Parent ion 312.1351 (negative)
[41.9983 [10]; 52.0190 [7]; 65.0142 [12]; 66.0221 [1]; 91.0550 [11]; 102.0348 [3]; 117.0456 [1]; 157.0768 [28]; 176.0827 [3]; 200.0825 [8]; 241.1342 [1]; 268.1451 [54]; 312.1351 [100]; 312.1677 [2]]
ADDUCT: [M-H]-
FORMULA: C17H19N3O3
FRAGMENTS: 268.1451 C16H18N3O-; 200.0825 C11H10N3O-; 157.0768 C10H9N2-; 91.0550 C7H7-; 65.0142 C3HN2-; 52.0190 C3H2N-; 41.9983 CNO-
DIAGNOSTIC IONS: 41.9983 = cyanate
GROUPS: carboxylic acid, amide, benzene ring, piperidine, pyrazole
SMILES: O=C(O)C1CCCN(C(=O)c2cnn(Cc3ccccc3)c2)C1
INSTRUMENT: Orbitrap ID-X, MSn scans merged into one pseudo-MS2
COLLISION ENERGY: NCE 20/30/40/60 merged
